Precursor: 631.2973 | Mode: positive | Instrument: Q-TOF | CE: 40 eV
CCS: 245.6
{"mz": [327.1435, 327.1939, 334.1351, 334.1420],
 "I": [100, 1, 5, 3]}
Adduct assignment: [2M+Na]+
Elemental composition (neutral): C15H20N4O3
What's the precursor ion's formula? C30H40N8NaO6+
Which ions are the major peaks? 327.1435 C15H20N4NaO3+
